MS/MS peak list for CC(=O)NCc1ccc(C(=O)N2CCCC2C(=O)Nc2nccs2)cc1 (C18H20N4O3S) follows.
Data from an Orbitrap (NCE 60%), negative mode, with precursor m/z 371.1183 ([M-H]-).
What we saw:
41.014/7
41.998/12 "CNO-"
57.975/11
58.029/8 "C2H4NO-"
65.014/23
68.002/6
71.991/8
97.994/29 "C3H2N2S-"
99.002/100 "C3H3N2S-"
138.067/32
148.076/9 "C9H10NO-"
196.054/6
313.131/80
